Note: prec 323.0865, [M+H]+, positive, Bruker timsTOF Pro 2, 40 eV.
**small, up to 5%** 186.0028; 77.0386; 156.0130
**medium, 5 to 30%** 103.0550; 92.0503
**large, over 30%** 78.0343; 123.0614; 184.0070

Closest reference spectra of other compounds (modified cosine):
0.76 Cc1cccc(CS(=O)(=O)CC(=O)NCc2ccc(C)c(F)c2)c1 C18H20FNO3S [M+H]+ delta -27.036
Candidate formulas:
C15H15FN2O3S (+1.5 ppm), C20H12F2O2 (-4.1 ppm), C8H16ClN8O2P (-9.4 ppm), C11H17ClFN4O2P (+9.5 ppm), C9H16Cl2N8O (-9.9 ppm); 85 CHNOPSFCl formulas within 10 ppm
Suggest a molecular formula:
C15H15FN2O3S
Unsaturation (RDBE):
9
Molecular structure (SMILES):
O=C(CS(=O)(=O)c1ccccn1)NCCc1ccc(F)cc1
Name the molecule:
N-[2-(4-fluorophenyl)ethyl]-2-(pyridine-2-sulfonyl)acetamide
